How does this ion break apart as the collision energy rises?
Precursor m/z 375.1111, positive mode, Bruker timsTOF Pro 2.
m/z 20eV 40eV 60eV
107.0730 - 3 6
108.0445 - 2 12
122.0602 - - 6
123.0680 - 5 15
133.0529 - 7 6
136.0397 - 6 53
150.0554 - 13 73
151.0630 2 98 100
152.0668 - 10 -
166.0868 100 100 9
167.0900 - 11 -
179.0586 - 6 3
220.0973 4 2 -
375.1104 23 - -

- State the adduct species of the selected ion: [M+H]+
- Product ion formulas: 166.0868 C9H12NO2+, 150.0554 C8H8NO2+, 136.0397 C7H6NO2+, 108.0445 C6H6NO+
- Formula: C19H19ClN2O4
- Translate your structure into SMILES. COc1ccc(N2CC(C(=O)Nc3ccc(Cl)cc3)CC2=O)c(OC)c1
